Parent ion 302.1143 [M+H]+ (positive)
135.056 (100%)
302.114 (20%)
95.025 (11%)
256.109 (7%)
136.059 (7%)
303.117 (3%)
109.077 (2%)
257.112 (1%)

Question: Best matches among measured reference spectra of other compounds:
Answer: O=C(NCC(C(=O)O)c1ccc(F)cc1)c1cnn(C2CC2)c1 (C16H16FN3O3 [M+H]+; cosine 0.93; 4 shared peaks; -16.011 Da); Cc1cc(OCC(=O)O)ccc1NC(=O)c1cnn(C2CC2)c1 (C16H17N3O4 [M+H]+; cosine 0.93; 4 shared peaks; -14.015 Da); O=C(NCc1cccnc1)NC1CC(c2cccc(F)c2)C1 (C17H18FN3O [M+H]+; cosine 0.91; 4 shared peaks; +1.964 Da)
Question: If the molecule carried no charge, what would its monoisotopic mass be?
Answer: 301.1063
Question: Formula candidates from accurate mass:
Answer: C16H11N7 (-1.9 ppm), C15H15N3O4 (+2.5 ppm), C10H15F4N3O3 (+6.9 ppm), C10H13F2N7O2 (-9.5 ppm); 38 CHNOPSFCl formulas within 10 ppm
Question: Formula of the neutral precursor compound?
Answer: C15H15N3O4
Question: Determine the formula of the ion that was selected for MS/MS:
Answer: C15H16N3O4+
Question: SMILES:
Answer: O=C(O)COc1cccc(NC(=O)c2cnn(C3CC3)c2)c1
Question: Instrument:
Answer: Bruker timsTOF Pro 2
Question: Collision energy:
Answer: stepped 20/40/60 eV
Question: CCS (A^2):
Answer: 173.7
